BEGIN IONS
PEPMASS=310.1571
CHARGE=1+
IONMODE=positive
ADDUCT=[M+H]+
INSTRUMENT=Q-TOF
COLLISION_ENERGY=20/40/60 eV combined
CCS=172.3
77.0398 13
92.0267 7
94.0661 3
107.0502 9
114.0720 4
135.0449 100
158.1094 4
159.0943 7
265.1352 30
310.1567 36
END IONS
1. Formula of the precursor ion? C15H21FN3O3+
2. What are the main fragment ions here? 265.1352 C14H18FN2O2+, 159.0943 C7H12FN2O+, 158.1094 C7H13FN3+, 114.0720 C6H9FN+
3. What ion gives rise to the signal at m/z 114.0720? C6H9FN+
4. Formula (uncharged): C15H20FN3O3
5. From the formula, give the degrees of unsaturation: 7
6. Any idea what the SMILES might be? COc1ccc(C(=O)NCC2CC(F)CN2CC(N)=O)cc1
7. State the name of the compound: N-{[(2S,4S)-1-(carbamoylmethyl)-4-fluoropyrrolidin-2-yl]methyl}-4-methoxybenzamide
